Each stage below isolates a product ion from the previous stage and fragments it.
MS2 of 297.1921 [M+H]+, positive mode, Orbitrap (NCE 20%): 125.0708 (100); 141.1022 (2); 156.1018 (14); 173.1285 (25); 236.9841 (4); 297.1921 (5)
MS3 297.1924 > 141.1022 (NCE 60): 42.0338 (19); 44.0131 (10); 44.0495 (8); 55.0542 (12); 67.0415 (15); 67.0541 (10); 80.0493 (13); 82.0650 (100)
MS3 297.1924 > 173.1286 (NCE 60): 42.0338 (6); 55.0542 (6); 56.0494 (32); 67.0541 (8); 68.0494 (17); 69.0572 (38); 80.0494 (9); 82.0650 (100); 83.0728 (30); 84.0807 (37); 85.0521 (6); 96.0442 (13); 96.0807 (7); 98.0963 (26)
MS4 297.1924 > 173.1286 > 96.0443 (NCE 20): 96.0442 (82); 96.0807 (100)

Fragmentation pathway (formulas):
C14H25N4O3+ -(C7H12N2O2)-> C7H13N2O+
C14H25N4O3+ -(C6H8N2O)-> C8H17N2O2+ -(C3H11NO)-> C5H6NO+
Formula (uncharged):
C14H24N4O3
Best-matching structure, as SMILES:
CON1CCC(CC(=O)NC(C)c2nn(C)cc2O)CC1
